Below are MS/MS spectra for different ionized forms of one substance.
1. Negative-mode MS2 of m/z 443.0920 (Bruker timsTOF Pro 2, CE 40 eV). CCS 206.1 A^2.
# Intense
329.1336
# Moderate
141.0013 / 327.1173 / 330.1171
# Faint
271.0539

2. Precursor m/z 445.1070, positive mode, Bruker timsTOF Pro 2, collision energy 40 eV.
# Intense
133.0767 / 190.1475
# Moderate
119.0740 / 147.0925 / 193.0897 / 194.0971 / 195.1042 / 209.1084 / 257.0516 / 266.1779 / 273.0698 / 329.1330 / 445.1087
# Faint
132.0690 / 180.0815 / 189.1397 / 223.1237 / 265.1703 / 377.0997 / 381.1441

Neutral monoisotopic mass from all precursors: 444.0993 from 443.0920 as [M-H]-; 444.0997 from 445.1070 as [M+H]+.
formula: C19H22F2N2O4S2
fragments: from the [M+H]+ precursor, 273.0698 C14H13N2O2S+
smiles: CCCCN1Cc2cccc(NS(=O)(=O)c3ccccc3S(=O)(=O)C(F)F)c2C1
